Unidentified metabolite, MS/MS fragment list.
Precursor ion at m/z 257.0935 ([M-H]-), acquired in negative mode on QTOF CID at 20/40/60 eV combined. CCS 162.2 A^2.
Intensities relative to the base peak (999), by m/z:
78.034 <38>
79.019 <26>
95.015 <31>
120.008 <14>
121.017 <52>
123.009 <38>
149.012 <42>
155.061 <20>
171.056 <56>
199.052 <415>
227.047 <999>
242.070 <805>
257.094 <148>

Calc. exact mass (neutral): 258.1004
Which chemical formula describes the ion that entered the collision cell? C14H13N2O3-
Propose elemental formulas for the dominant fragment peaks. 242.070 C13H10N2O3-, 227.047 C12H7N2O3-, 199.052 C11H7N2O2-, 78.034 C5H4N-
Fragment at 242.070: C13H10N2O3-
Neutral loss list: CH3 (a methyl radical) to 242.070
Give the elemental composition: C14H14N2O3
Total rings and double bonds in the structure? 9
Substructures: amide; methoxy; benzene ring; pyridine
Assigned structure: c1cc(NC(=O)c2ccncc2)cc(OC)c1OC
